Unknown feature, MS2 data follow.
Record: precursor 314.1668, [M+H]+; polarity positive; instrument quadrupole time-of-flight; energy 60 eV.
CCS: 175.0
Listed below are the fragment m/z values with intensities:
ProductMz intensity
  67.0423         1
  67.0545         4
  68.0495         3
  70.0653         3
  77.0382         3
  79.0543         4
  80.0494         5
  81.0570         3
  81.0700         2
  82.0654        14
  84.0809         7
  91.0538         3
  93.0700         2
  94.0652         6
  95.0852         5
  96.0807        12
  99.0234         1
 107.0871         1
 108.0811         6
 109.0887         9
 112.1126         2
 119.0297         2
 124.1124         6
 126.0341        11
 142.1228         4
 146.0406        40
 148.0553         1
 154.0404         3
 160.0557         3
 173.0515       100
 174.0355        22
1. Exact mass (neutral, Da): 313.1590
2. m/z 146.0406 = C9H5FN+
3. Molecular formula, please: C18H20FN3O
4. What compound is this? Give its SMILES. CC1(NC(=O)c2cc(F)cc3cccnc23)CN2CCC1CC2
